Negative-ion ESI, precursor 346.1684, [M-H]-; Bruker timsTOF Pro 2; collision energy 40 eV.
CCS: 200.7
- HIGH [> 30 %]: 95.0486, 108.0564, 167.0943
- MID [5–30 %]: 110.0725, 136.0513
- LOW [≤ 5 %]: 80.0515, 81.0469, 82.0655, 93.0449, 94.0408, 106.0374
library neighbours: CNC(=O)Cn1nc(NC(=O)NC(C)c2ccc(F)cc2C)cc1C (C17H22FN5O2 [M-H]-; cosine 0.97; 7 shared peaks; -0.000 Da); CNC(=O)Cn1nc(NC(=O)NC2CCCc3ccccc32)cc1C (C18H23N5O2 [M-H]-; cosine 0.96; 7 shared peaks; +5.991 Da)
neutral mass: 347.1758
formula: C17H22FN5O2
fragments: 167.0943 C7H11N4O-, 136.0513 C6H6N3O-, 110.0725 C5H8N3-, 108.0564 C5H6N3-
smiles: CNC(=O)Cn1nc(NC(=O)NC(C)c2ccc(C)c(F)c2)cc1C
